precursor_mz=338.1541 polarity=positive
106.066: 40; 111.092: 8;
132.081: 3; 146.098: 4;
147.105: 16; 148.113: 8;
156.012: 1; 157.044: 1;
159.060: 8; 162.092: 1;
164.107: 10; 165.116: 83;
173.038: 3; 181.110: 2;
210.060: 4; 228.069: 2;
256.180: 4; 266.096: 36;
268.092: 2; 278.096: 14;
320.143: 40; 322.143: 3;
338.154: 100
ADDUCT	[M+H]+
CANDIDATE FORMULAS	C16H23N3O3S (+2.4 ppm), C15H28ClNO3S (-3.0 ppm), C14H20FN7S (-5.0 ppm), C11H21F2N7OS (-8.3 ppm); 47 CHNOPSFCl formulas within 10 ppm
FORMULA	C16H23N3O3S
SMILES	CCC(O)CN(c1ccccc1)S(=O)(=O)c1c[nH]c(C(C)C)n1
NAME	N-(2-hydroxybutyl)-N-phenyl-2-(propan-2-yl)-1H-imidazole-4-sulfonamide
INSTRUMENT	Bruker timsTOF Pro 2
COLLISION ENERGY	20 eV
CCS	177.2
